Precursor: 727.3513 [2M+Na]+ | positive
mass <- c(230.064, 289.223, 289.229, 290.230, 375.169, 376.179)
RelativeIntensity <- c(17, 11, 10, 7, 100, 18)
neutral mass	352.1821
formula	C18H28N2O3S
instrument	Bruker timsTOF Pro 2
collision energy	40 eV
ccs	250.5
